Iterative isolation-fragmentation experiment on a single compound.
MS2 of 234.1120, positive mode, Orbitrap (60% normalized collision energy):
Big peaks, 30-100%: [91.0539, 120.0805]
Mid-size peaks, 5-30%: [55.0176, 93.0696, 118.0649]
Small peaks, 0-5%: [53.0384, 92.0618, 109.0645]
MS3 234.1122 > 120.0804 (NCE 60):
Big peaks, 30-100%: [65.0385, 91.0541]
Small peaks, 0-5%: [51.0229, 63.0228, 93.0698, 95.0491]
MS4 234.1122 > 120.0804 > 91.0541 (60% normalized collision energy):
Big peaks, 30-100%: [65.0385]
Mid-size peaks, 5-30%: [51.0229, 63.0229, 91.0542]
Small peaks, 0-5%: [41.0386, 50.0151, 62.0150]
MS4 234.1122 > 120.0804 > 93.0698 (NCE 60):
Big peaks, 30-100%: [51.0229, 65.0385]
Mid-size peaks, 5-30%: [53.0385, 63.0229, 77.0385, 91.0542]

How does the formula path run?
C13H16NO3+ -(C5H6O3)-> C8H10N+ -(CH3N)-> C7H7+
C13H16NO3+ -(C5H6O3)-> C8H10N+ -(CHN)-> C7H9+
1. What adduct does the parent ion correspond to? [M+H]+
2. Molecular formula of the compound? C13H15NO3
3. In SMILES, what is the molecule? Cc1ccccc1N1CC(C(=O)O)CCC1=O
